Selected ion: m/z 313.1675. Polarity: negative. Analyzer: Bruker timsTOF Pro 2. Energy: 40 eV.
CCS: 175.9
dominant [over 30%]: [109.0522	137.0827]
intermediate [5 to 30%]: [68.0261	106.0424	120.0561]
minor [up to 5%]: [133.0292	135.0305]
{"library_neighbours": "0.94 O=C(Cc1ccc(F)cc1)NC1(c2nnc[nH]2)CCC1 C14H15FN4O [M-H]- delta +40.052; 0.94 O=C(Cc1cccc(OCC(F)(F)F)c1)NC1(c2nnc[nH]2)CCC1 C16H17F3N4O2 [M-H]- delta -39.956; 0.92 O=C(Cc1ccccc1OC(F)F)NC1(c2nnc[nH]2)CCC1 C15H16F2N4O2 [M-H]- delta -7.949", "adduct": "[M-H]-", "candidate_formulas": "C12H25F3N4S (-1.4 ppm), C17H22N4O2 (+1.6 ppm), C12H23ClN8 (+4.3 ppm); 28 CHNOPSFCl formulas within 10 ppm", "formula": "C17H22N4O2", "fragments": "137.0827 C6H9N4-; 120.0561 C6H6N3-; 109.0522 C4H5N4-; 106.0424 C5H4N3-; 68.0261 C2H2N3-", "groups": "amide; benzene ring", "smiles": "CC(C)Oc1ccccc1CC(=O)NC1(c2nnc[nH]2)CCC1", "name": "2-[2-(propan-2-yloxy)phenyl]-N-[1-(4H-1,2,4-triazol-3-yl)cyclobutyl]acetamide"}
